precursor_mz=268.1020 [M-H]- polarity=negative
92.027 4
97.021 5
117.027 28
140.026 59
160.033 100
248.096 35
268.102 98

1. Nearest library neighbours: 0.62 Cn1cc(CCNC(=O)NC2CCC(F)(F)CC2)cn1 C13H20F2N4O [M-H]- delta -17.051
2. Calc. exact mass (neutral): 269.1088
3. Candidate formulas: C11H13F2N5O (+1.7 ppm), C11H21F2NS2 (+3.4 ppm), C7H20N5O2PS (+6.5 ppm), C10H23NO3S2 (-9.9 ppm); 16 CHNOPSFCl formulas within 10 ppm
4. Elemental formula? C11H13F2N5O
5. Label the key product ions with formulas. 248.096 C11H11FN5O-, 160.033 C5H4F2N3O-, 140.026 C5H3FN3O-, 117.027 C4H3F2N2-, 97.021 C4H2FN2-
6. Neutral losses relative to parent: FH (hydrogen fluoride) to 248.096
7. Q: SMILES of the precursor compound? Cc1n[nH]c(C)c1CNC(=O)c1cc(C(F)F)[nH]n1
8. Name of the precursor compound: 5-(difluoromethyl)-N-[(3,5-dimethyl-1H-pyrazol-4-yl)methyl]-1H-pyrazole-3-carboxamide
9. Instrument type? Bruker timsTOF Pro 2
10. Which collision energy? 20 eV
